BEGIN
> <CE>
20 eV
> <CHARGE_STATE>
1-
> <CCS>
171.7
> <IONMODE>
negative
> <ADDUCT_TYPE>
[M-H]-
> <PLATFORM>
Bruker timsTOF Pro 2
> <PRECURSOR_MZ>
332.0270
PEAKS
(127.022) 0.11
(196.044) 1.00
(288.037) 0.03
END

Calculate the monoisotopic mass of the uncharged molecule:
333.0341
Candidate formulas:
C12H15NO6S2 (+0.6 ppm), C11H2F3N9O (+2.5 ppm), C9H17Cl2N3O4S (+7.8 ppm), C11H8ClN9S (+9.3 ppm); 91 CHNOPSFCl formulas within 10 ppm
Formula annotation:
C12H15NO6S2
Note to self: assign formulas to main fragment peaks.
196.044 C9H10NO2S-, 127.022 C6H7OS-
Which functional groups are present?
carboxylic acid; amide; sulfone; methoxy; thiophene
Propose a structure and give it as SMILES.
S1(=O)(=O)CCN(C(=O)c2cc(COC)cs2)C(C(=O)O)C1
Record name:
4-[4-(methoxymethyl)thiophene-2-carbonyl]-1,1-dioxo-1lambda6-thiomorpholine-3-carboxylic acid
